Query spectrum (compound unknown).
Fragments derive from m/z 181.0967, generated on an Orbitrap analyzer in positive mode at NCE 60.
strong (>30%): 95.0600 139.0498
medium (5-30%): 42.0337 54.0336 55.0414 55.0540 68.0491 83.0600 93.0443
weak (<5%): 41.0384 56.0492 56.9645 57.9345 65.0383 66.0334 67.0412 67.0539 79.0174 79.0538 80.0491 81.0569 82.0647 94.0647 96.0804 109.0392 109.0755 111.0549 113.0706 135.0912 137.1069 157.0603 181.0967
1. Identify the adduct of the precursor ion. [M+H]+
2. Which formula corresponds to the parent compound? C9H12N2O2
3. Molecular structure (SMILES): Cn1nc2c(c1C(=O)O)CCCC2
